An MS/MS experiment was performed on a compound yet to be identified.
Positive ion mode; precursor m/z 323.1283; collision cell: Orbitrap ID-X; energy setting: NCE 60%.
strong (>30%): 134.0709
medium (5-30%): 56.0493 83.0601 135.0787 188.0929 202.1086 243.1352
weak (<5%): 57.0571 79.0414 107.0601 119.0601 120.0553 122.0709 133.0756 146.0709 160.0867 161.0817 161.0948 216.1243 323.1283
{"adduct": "[M+H]+", "precursor_ion": "C13H19N6O2S+", "fragments": "202.1086 C10H12N5+, 134.0709 C7H8N3+, 56.0493 C3H6N+", "formula": "C13H18N6O2S", "rdbe": "8", "smiles": "Cc1nccn1-c1ccc(N2CCN(S(C)(=O)=O)CC2)nn1"}
